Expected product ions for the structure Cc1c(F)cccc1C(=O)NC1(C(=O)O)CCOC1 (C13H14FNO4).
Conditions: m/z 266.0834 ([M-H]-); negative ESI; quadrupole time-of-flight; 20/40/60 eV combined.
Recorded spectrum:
#m/z | интенсивность
192.0831 | 1.000
266.0841 | 0.441
109.0462 | 0.370
89.0401 | 0.220
222.0942 | 0.130
151.0566 | 0.102
152.0511 | 0.028
